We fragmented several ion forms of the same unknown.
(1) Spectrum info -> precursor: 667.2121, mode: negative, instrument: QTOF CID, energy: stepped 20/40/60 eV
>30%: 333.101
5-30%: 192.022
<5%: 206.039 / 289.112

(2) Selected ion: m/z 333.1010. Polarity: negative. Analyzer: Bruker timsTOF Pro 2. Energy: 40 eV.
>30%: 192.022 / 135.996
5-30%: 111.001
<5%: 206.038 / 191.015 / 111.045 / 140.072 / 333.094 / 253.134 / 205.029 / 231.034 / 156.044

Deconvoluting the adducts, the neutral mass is 334.1097 from 667.2121 as [2M-H]-, 334.1083 from 333.1010 as [M-H]-.
Provide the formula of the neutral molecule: C17H19ClN2O3. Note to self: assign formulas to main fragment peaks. from the [M-H]- precursor, 206.038 C11H9ClNO-, 192.022 C10H7ClNO-, 111.001 C6H4Cl-. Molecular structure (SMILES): Cc1nc(CN2CCCCC2C(=O)O)oc1-c1ccc(Cl)cc1.
